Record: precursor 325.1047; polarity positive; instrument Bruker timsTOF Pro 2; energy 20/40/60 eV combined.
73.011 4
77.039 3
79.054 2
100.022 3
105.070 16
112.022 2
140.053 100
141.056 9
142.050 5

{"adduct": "[M+H]+", "candidate_formulas": "C15H20N2O2S2 (+2.5 ppm), C11H21Cl2F3N2O (-2.7 ppm), C11H20ClF3O5 (+7.1 ppm), C9H20ClF3N4OS (-7.5 ppm), C9H17ClN6O5 (+7.8 ppm); 72 CHNOPSFCl formulas within 10 ppm", "formula": "C15H20N2O2S2", "diagnostic_ions": "77.039 = phenyl", "groups": "sulfonamide; benzene ring; thiazole", "smiles": "Cc1cccc(CS(=O)(=O)NC(C)(C)c2nc(C)cs2)c1"}
